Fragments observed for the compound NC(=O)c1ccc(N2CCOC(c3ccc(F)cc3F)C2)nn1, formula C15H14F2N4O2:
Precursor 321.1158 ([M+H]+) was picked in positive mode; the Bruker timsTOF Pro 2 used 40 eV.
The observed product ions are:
**high, > 30 %** 165.0780	122.0722	127.0361
**mid, 5–30 %** 163.0624	277.0894	303.1060	120.0564	177.0524	321.1163	154.0480	95.0611	276.0839
